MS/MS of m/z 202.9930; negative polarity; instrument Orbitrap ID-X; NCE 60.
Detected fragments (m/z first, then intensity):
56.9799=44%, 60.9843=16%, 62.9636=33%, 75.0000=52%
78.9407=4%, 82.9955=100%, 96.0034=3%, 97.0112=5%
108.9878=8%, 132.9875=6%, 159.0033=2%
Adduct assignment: [M-H]-. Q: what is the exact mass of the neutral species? 204.0010. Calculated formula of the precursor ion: C7H8O3PS-. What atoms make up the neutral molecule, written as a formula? C7H9O3PS. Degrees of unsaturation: 4. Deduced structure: CP(C)(=O)c1csc(C(=O)O)c1.
